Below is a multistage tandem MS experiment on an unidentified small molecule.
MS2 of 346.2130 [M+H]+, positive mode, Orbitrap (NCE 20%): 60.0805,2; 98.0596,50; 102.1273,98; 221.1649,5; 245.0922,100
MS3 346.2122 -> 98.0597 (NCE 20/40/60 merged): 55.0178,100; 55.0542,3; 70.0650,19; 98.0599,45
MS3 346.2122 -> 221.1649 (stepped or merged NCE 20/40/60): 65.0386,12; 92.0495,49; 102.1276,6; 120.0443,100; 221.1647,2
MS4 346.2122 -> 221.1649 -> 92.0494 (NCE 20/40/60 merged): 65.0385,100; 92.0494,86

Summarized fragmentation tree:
C19H28N3O3+ -(C14H20N2O2)-> C5H8NO+
C19H28N3O3+ -(C6H7NO2)-> C13H21N2O+ -(C7H15NO)-> C6H6N+
FORMULA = C19H27N3O3
SMILES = CCCN(C(=O)c1ccccc1NC(=O)C1CCCC(=O)N1)C(C)C
